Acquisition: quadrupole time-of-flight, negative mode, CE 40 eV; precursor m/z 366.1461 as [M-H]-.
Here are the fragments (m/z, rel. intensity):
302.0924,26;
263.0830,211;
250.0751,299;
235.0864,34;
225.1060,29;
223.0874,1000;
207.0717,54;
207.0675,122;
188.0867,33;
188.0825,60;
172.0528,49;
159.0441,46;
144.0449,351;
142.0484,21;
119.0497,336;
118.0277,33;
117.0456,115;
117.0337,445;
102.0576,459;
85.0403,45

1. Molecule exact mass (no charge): 367.1532
2. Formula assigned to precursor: C20H20N3O4-
3. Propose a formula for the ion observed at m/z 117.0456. C7H5N2-
4. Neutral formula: C20H21N3O4
5. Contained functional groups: amide; methoxy; benzene ring; pyridine; furan
6. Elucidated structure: COCC(=O)N(C)CC(=O)NC(c1cccnc1)c1cc2ccccc2o1
